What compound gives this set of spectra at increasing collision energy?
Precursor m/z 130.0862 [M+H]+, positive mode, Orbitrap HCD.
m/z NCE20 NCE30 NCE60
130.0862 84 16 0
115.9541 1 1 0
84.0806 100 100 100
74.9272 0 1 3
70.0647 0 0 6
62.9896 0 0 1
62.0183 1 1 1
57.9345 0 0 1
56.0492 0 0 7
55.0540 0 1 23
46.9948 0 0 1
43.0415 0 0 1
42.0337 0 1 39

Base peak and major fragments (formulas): 84.0806 C5H10N+, 55.0540 C4H7+, 42.0337 C2H4N+
Which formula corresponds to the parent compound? C6H11NO2
Annotated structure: O=C(O)CN1CCCC1
Name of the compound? 2-(Pyrrolidin-1-yl)acetic acid
